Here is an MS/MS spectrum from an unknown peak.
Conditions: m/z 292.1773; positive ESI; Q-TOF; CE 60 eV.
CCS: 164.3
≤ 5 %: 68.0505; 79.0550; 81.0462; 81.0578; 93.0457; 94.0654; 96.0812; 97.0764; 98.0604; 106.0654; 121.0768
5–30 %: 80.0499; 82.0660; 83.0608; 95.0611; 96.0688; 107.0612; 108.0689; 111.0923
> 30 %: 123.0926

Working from [M+H]+: M = 292.1773 - 1.0073 = 291.1700 Da.
Searched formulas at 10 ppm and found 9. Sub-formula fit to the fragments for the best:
C14H21N5O2 +1.7 ppm, 96%
C11H22FN5O3 -2.2 ppm, 95%
C12H26N3O3P -4.0 ppm, 93%
C11H25N5O2S -9.9 ppm, 92%
Result: C14H21N5O2 (+1.7 ppm, RDBE 7). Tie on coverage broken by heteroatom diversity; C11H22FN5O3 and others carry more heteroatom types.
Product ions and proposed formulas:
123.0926 C7H11N2+, loss of C7H11N3O2
95.0611 C5H7N2+, loss of C9H15N3O2
83.0608 C4H7N2+, loss of C10H15N3O2
82.0660 C5H8N+, loss of C9H14N4O2
80.0499 C5H6N+, loss of C9H16N4O2
These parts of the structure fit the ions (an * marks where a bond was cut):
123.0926 *Cc1cn(C)nc1CC
83.0608 *c1cn(C)nc1*
The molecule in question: 4-[(3-ethyl-1-methyl-1H-pyrazol-4-yl)methyl]-3-(3-methyl-1,2,4-oxadiazol-5-yl)morpholine (C14H21N5O2), SMILES c1(C2COCCN2Cc2cn(C)nc2CC)nc(C)no1.
